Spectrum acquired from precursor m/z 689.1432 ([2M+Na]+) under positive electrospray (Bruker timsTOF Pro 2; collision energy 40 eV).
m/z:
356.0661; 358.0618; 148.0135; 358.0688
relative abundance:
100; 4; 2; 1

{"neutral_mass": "333.0768", "formula": "C17H16ClNO4", "smiles": "Cc1occc(=O)c1OCC(=O)N1CC(c2cccc(Cl)c2)C1"}
